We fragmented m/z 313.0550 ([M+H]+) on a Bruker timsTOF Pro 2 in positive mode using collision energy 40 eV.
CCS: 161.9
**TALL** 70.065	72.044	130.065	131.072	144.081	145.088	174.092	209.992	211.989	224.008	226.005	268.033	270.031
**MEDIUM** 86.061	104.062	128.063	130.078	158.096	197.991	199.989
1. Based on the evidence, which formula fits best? C13H17BrN2O2
2. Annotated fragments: 268.033 C12H15BrNO+, 224.008 C10H11BrN+, 209.992 C9H9BrN+, 174.092 C11H12NO+, 131.072 C9H9N+, 130.065 C9H8N+, 72.044 C3H6NO+, 70.065 C4H8N+
3. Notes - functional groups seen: amide; tertiary amine; benzene ring; morpholine; aryl bromide
4. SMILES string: CC(C(N)=O)N1CCOC(c2ccccc2Br)C1
